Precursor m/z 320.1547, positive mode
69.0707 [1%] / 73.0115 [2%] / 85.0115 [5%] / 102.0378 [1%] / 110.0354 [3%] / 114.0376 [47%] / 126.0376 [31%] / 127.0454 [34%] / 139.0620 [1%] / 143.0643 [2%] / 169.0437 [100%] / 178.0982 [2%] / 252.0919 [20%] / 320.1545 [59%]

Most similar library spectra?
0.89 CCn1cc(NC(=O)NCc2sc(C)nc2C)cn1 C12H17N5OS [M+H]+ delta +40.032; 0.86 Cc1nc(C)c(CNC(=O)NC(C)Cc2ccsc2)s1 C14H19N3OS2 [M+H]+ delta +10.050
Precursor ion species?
[M+H]+
Identify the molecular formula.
C15H21N5OS
Identify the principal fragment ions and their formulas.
252.0919 C10H14N5OS+; 169.0437 C7H9N2OS+; 127.0454 C6H9NS+; 126.0376 C6H8NS+; 114.0376 C5H8NS+; 110.0354 C4H4N3O+
Does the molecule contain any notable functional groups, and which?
urea, pyrazole, thiazole
Proposed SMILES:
Cc1nc(C)c(CNC(=O)Nc2cnn(C(C)C3CC3)c2)s1
Instrument:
Bruker timsTOF Pro 2
Energy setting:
20/40/60 eV combined
Collision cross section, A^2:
185.8
